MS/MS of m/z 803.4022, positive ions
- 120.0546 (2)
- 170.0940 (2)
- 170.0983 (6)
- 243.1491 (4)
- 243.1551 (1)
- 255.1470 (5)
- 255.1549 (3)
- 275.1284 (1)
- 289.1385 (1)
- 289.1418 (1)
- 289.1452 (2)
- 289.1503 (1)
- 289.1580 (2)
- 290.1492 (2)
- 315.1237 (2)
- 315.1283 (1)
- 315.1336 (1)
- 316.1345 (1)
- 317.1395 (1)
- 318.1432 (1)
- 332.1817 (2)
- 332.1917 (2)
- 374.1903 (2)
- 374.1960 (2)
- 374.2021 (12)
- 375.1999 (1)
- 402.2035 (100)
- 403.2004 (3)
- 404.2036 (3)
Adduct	[2M+H]+
Formula	C22H23N7O
Fragments	402.2035 C22H24N7O+
Rdbe	15
Smiles	C1c2cccc(-n3nnc(C(=O)NCCC)c3C)c2CCN1c1ncccc1C#N
Instrument	Bruker timsTOF Pro 2
Collision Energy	40 eV
Ccs	285.4
